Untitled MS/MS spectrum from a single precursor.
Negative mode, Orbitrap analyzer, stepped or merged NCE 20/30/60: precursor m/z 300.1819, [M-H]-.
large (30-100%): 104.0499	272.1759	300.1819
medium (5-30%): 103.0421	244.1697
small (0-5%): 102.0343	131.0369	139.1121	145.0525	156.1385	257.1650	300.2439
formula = C16H23N5O
groups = amide; benzene ring
smiles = CC(CC(=O)Nc1ccccc1-c1nn[nH]n1)CC(C)(C)C
